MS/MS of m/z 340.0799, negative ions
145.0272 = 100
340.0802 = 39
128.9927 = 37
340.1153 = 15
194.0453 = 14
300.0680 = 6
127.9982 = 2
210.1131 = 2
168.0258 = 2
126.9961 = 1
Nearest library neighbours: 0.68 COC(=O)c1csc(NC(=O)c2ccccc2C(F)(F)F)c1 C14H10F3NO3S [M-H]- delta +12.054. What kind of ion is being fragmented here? [M-H]-. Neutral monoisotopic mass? 341.0875. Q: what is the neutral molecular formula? C16H14F3NO4. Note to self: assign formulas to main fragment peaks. 300.0680 C16H11FNO4-, 194.0453 C9H8NO4-, 145.0272 C7H4F3-. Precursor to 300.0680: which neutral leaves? F2H2. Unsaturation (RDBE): 9. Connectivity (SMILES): C(NC(=O)c1ccccc1C(F)(F)F)c1ccc(C(=O)OCC)o1. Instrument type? Bruker timsTOF Pro 2. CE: 20/40/60 eV combined. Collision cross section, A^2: 180.5.
